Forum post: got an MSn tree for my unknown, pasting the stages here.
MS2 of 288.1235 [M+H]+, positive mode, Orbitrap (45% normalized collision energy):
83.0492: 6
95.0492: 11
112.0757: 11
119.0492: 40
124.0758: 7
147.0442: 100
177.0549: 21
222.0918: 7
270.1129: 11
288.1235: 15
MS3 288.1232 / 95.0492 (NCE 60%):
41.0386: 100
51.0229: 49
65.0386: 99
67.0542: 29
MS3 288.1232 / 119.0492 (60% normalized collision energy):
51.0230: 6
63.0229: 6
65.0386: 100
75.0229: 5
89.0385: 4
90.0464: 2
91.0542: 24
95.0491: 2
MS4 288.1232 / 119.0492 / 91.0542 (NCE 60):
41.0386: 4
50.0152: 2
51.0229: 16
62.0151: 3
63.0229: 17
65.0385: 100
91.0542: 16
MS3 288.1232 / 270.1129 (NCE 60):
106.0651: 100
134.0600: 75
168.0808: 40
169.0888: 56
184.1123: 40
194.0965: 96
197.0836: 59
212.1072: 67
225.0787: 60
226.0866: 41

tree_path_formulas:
C16H18NO4+, minus C10H11NO3 gives C6H7O+
C16H18NO4+, minus C8H11NO3 gives C8H7O+, minus CO gives C7H7+
C16H18NO4+, minus H2O gives C16H16NO3+
Which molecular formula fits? C16H17NO4. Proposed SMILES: OC1C=C2CCN3Cc4cc5c(cc4C(C1O)C23)OCO5. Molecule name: lycorine.
